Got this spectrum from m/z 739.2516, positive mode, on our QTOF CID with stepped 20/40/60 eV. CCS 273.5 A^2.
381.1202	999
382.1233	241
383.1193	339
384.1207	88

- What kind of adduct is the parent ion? [2M+Na]+
- Provide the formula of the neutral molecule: C17H19ClN6O
